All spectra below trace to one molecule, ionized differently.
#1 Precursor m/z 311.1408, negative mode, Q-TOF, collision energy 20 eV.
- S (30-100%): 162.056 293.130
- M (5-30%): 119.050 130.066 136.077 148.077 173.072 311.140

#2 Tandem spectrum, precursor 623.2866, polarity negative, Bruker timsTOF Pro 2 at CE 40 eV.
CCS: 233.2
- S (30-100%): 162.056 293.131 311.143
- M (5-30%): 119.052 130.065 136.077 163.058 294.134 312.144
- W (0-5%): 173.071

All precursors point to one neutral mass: 312.1481 from 311.1408 as [M-H]-; 312.1469 from 623.2866 as [2M-H]-.
Formula	C18H20N2O3
Fragments	from the [M-H]- precursor, 293.130 C18H17N2O2-; 162.056 C9H8NO2-; 148.077 C9H10NO-; 136.077 C8H10NO-; 130.066 C9H8N-
Smiles	O=C(NCCc1cccc(O)c1)NC1c2ccccc2CC1O
